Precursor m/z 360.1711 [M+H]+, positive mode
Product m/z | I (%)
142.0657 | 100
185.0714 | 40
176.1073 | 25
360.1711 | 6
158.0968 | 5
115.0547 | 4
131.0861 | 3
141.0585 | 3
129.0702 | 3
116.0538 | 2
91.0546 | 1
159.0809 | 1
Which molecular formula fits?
C22H21N3O2
For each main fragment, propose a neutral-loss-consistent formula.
185.0714 C11H9N2O+, 176.1073 C11H14NO+, 142.0657 C10H8N+
Deduced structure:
O=C(NCc1cccc2cccnc12)N1CCC2(C1)OCc1ccccc12
MS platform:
Bruker timsTOF Pro 2
Which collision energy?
20/40/60 eV combined
CCS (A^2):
190.9
